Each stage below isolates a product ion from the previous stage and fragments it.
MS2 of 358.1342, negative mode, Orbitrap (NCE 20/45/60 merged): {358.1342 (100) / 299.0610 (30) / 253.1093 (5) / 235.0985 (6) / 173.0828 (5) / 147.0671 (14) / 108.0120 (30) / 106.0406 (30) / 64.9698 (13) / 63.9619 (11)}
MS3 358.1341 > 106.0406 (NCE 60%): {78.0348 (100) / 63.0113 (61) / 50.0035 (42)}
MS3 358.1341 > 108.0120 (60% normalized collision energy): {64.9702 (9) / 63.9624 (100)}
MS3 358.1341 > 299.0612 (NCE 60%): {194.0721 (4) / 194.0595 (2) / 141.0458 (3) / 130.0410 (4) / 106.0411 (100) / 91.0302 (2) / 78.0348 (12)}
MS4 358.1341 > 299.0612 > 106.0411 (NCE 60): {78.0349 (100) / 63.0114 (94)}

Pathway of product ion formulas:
C17H20N5O2S- -(C15H14N4)-> C2H6NO2S-
C17H20N5O2S- -(C3H9N)-> C14H11N4O2S-
Question: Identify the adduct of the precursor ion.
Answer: [M-H]-
Question: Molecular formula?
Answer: C17H21N5O2S
Question: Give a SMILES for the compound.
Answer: c1c(C(C)Nc2nccn3nc(C)cc23)cccc1S(=O)(=O)N(C)C
